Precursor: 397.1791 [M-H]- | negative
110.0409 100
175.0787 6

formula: C20H23FN6O2
groups: tertiary amine, urea, benzene ring, pyrrolidine, pyrazole, aryl fluoride
name: 3-(1-{[3-(1,5-dimethyl-1H-pyrazol-4-yl)-1,2-oxazol-5-yl]methyl}pyrrolidin-3-yl)-1-(4-fluorophenyl)urea
smiles: Cc1c(-c2cc(CN3CCC(NC(=O)Nc4ccc(F)cc4)C3)on2)cnn1C
instrument: Bruker timsTOF Pro 2
collision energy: 40 eV
ccs: 192.9
